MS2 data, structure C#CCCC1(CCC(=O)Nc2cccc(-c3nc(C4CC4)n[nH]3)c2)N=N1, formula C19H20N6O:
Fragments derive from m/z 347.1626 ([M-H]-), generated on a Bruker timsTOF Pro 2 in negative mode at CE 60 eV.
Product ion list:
S (> 30 %) | 117.0451 171.0796 198.0912
M (5–30 %) | 90.0347 102.0348 197.0834 225.0791
Ion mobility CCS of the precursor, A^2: 187.0
